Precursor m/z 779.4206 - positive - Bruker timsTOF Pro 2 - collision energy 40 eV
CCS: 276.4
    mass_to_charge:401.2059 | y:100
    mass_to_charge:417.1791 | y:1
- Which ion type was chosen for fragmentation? [2M+Na]+
- Which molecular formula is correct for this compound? C20H30N2O5
- Assign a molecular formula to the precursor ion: C40H60N4NaO10+
